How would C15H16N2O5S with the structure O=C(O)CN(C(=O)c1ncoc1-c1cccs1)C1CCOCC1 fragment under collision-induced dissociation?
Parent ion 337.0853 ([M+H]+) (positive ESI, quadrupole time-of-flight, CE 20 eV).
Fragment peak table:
85.066/6 C5H9O+, 177.997/100 C8H4NO2S+, 196.007/8, 207.023/26 C9H7N2O2S+, 235.018/10 C10H7N2O3S+, 253.028/79 C10H9N2O4S+, 262.054/3 C13H12NO3S+, 265.029/6 C11H9N2O4S+, 337.085/3 C15H17N2O5S+
Collision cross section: 170.0
